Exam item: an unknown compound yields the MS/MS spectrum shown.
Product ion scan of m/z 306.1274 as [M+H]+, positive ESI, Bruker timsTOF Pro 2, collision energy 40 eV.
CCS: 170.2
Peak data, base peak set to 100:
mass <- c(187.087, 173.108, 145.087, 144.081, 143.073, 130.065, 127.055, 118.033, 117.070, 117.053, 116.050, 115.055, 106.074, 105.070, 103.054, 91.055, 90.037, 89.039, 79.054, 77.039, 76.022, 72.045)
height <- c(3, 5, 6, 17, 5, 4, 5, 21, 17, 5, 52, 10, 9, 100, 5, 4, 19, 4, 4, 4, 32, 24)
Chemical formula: C15H19N3O2S
Top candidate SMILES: CC(Cc1nnc(SCC(=O)N(C)C)o1)c1ccccc1
Name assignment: N,N-dimethyl-2-{[5-(2-phenylpropyl)-1,3,4-oxadiazol-2-yl]sulfanyl}acetamide
